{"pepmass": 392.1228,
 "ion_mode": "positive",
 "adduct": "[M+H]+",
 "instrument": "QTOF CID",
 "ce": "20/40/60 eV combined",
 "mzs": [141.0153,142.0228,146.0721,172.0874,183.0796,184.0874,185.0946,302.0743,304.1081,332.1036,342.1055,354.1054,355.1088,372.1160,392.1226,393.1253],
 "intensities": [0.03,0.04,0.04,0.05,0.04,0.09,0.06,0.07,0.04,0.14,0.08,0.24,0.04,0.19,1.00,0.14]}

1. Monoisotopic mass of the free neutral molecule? 391.1144
2. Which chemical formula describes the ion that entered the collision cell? C19H17F3N3O3+
3. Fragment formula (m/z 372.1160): C19H16F2N3O3+
4. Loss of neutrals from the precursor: FH (hydrogen fluoride) to 372.1160
5. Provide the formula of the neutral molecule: C19H16F3N3O3
6. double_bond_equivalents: 12
7. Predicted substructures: amide; phenol; benzene ring; imidazole; trifluoromethyl
8. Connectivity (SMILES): O=C(Nc1ccc2[nH]c(C3CCCO3)nc2c1)c1cc(O)ccc1C(F)(F)F
